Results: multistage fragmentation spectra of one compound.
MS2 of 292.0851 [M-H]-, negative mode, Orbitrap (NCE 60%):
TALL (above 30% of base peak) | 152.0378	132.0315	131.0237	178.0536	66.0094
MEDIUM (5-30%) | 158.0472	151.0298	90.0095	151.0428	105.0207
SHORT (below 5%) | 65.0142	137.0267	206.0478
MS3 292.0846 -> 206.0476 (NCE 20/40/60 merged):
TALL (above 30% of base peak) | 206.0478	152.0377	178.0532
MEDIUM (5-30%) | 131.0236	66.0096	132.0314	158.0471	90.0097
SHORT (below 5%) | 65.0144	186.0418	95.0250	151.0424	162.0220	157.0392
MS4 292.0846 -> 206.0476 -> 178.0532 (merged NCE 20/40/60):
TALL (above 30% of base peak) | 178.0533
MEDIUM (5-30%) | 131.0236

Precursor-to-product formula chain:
C12H11FN5O3- -(CH7FO3)-> C11H4N5-
Determine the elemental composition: C12H12FN5O3. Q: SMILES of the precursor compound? C#CC1(CO)OC(n2cnc3c(N)nc(F)nc32)CC1O. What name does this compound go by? Islatravir.
